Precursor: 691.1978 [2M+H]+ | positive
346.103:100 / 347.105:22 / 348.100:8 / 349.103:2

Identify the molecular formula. C17H16FN3O2S. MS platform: Bruker timsTOF Pro 2. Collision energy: 40 eV. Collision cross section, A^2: 240.5.
